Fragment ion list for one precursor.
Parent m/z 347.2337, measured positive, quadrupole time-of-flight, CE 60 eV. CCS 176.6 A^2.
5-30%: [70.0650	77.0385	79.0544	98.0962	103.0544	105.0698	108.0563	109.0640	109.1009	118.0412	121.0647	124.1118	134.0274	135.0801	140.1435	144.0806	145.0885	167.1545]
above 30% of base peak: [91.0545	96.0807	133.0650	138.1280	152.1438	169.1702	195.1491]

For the [M+H]+ case the neutral comes to 347.2337 - 1.0073 = 346.2264 Da.
Mass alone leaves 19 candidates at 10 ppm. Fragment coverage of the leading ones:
C20H30N2O3 +2.3 ppm, 98%
C18H27FN6 -4.9 ppm, 95%
C15H28F2N6O -8.2 ppm, 91%
C20H30N2O3 is favoured by the fragmentation data (+2.3 ppm; RDBE 7).
Product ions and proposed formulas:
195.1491 C11H19N2O+, loss of C9H12O2
169.1702 C10H21N2+, loss of C10H10O3
152.1438 C10H18N+, loss of C10H13NO3
96.0807 C6H10N+, loss of C14H21NO3
91.0545 C7H7+, loss of C13H24N2O3; benzyl/tropylium
Assigned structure COc1cccc(CC(O)C(=O)N2CCC(C3CCN(C)CC3)C2)c1; molecular formula C20H30N2O3.
